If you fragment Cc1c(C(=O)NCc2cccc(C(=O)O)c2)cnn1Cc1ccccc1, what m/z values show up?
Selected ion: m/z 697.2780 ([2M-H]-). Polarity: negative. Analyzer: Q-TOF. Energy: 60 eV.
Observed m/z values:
s (>30%) | 348.134 [C20H18N3O3-]	171.093 [C11H11N2-]	304.145 [C19H18N3O-]
m (5-30%) | 104.051 [C7H6N-]
w (<5%) | 81.045 [C4H5N2-]	132.046 [C8H6NO-]	197.074 [C12H9N2O-]
